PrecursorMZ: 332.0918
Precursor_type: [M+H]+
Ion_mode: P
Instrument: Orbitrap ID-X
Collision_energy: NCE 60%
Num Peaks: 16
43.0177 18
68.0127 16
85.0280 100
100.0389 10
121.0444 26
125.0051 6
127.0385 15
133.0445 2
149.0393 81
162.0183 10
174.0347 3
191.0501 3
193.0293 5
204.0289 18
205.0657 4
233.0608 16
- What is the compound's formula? C17H14FNO5
- Give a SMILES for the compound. Cc1cc2c(c(=O)o1)C(c1ccccc1F)C(C(=O)OC)=C(N)O2
